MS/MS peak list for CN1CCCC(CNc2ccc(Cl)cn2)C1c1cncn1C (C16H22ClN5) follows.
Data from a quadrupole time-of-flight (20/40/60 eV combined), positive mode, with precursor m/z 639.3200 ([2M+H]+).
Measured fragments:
110.0957|6 C7H12N+
135.0921|5 C8H11N2+
141.0208|3 C6H6ClN2+
180.1505|32 C10H18N3+
192.1496|9 C11H18N3+
289.1221|20 C15H18ClN4+
320.1636|100 C16H23ClN5+
